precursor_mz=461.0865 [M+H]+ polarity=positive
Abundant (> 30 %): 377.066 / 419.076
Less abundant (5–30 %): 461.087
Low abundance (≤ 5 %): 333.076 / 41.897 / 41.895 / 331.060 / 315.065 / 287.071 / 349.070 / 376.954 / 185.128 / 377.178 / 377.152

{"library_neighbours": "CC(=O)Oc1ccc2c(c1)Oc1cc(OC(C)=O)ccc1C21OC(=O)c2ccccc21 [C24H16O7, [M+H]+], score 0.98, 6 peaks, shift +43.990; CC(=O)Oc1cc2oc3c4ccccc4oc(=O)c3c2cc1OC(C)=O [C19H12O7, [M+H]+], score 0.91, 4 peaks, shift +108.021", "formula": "C25H16O9", "fragments": "419.076 C23H15O8+; 377.066 C21H13O7+", "class": "Organoheterocyclic compounds > Benzopyrans > 1-benzopyrans", "name": "5-Carboxyfluorescein diacetate", "smiles": "CC(=O)Oc1ccc2c(c1)Oc1cc(OC(C)=O)ccc1C21OC(=O)c2cc(C(=O)O)ccc21", "instrument": "Orbitrap ID-X", "collision_energy": "merged NCE 20/30/60"}
